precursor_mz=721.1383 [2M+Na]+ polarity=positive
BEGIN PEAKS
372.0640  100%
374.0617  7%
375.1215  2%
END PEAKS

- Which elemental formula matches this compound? C15H13ClFN5O2
- Instrument: Bruker timsTOF Pro 2
- Which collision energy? 20 eV
- Collision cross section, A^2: 245.1
